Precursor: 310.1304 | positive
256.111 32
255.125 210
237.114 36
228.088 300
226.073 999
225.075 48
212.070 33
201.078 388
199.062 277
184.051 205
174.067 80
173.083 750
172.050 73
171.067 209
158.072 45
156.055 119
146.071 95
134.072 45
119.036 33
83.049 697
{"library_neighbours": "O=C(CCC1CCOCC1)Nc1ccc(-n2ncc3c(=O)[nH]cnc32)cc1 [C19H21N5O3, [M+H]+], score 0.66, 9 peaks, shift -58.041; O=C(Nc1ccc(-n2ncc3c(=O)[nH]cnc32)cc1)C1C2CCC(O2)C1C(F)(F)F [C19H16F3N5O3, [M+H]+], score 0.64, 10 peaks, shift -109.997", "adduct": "[M+H]+", "formula": "C16H15N5O2", "precursor_ion": "C16H16N5O2+", "fragments": "228.088 C11H10N5O+; 226.073 C11H8N5O+; 83.049 C5H7O+", "groups": "amide, benzene ring, pyrazole, pyrimidine", "smiles": "CC1CC1C(=O)Nc1ccc(-n2ncc3c(=O)[nH]cnc32)cc1", "instrument": "Bruker timsTOF Pro 2", "collision_energy": "40 eV", "ccs": "181.6"}
